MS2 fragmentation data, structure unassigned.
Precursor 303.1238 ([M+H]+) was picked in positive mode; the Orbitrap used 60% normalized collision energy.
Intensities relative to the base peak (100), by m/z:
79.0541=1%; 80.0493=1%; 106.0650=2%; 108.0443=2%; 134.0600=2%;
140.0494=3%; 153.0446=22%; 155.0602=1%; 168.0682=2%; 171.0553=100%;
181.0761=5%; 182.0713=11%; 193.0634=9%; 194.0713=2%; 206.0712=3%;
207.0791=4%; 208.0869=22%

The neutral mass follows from [M+H]+ as 303.1238 - 1.0073 = 302.1165 Da.
Searched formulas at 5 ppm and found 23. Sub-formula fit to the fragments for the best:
C8H12F2N10O +0.5 ppm, 100%
C18H14N4O -0.8 ppm, 100%
C10H16ClFN8 -1.7 ppm, 76%
C11H11FN10 +4.3 ppm, 46%
C15H15FN4O2 -4.6 ppm, 99%
Tie-break: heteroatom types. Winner C18H14N4O (-0.8 ppm, RDBE 14); runner-up C8H12F2N10O needs more element kinds.
Key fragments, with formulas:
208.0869 C13H10N3+, loss of C5H5NO
207.0791 C13H9N3+, loss of C5H6NO
193.0634 C12H7N3+, loss of C6H8NO
182.0713 C11H8N3+, loss of C7H7NO
181.0761 C12H9N2+, loss of C6H6N2O
153.0446 C10H5N2+, loss of C8H10N2O
Assign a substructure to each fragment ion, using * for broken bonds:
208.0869 *C1CN(c2cc(C#N)c3ccccc3n2)C1
207.0791 *C1CN(c2cc(C#N)c3ccccc3n2)C1
193.0634 *CN(C*)c1cc(C#N)c2ccccc2n1
181.0761 *c1cc(N2CC(*)C2)nc2ccccc12
ID: N#Cc1cc(N2CC(Oc3ccncc3)C2)nc2ccccc12  FORMULA: C18H14N4O
